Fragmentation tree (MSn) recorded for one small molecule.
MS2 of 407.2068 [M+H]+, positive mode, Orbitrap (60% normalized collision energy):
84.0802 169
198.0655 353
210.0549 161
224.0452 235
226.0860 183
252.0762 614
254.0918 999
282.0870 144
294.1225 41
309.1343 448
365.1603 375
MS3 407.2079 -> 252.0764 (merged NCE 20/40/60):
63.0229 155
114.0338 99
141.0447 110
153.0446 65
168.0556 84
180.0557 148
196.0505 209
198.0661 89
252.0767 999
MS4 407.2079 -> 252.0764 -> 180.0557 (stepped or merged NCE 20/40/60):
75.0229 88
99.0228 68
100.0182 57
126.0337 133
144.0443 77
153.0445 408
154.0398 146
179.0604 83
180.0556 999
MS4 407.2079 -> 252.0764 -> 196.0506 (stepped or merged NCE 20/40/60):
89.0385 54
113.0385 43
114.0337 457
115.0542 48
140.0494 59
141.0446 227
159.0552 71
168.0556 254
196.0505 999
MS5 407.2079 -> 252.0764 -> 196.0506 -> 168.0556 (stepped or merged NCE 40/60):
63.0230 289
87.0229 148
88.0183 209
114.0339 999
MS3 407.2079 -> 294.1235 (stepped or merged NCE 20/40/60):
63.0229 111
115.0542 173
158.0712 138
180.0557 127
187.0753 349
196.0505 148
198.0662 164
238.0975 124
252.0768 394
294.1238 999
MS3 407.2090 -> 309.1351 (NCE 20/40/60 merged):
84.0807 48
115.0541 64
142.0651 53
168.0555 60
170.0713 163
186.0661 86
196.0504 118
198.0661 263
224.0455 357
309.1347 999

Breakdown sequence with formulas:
C23H27N4O3+ -(C9H17NO)-> C14H10N3O2+ -(C3H4O)-> C11H6N3O+ -(CO)-> C10H6N3+
C23H27N4O3+ -(C6H11NO)-> C17H16N3O2+
C23H27N4O3+ -(C6H10O)-> C17H17N4O2+
Question: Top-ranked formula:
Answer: C23H26N4O3
Question: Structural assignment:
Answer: CC1CCN(C(=O)c2cc(-c3ccc4c(c3)OCCO4)nc3c2cnn3C(C)C)C1
